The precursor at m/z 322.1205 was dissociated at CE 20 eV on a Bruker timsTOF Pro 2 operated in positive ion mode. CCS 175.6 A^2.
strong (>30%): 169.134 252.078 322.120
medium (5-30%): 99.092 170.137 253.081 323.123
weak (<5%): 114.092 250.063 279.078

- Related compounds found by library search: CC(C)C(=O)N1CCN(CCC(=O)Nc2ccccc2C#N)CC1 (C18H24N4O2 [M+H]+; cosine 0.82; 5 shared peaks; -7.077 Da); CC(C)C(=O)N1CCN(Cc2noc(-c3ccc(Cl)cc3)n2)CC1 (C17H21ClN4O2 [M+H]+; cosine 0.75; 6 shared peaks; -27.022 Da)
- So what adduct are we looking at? [M+H]+
- Exact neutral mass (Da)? 321.1123
- Candidate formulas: C15H22ClF2NS (+0.8 ppm), C7H18ClF2N7O3 (+1.4 ppm), C13H18F3N3OS (+3.0 ppm), C9H17FN7O3P (+5.5 ppm); 53 CHNOPSFCl formulas within 10 ppm
- Molecular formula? C13H18F3N3OS
- Lost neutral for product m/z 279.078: C2H5N
- Functional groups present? amide, tertiary amine, piperazine, thiazole, trifluoromethyl
- In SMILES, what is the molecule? CC(C)C(=O)N1CCN(Cc2nc(C(F)(F)F)cs2)CC1
- Proposed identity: 2-methyl-1-(4-{[4-(trifluoromethyl)-1,3-thiazol-2-yl]methyl}piperazin-1-yl)propan-1-one
